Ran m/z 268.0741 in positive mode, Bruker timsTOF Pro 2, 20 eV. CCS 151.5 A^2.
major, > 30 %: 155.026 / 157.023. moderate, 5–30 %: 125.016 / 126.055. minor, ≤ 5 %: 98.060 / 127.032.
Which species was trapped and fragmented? [M+H]+
Predicted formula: C13H14ClNO3
Identify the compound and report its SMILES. COc1cccc(Cl)c1CN1C(=O)CC(C)C1=O
